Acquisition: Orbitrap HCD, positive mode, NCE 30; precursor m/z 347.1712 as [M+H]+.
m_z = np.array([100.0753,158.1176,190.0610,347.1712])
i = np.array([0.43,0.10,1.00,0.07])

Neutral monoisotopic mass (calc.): 346.1641. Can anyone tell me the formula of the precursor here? C17H23N4O4+. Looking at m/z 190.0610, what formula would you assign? C9H8N3O2+. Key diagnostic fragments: 100.0753 = methylene-morpholinium. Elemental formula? C17H22N4O4. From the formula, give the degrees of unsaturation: 9. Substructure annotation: urea, morpholine, furan, pyrazole. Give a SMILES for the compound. Cn1nc(-c2ccco2)cc1NC(=O)N1CCOC2(CCCOC2)C1.
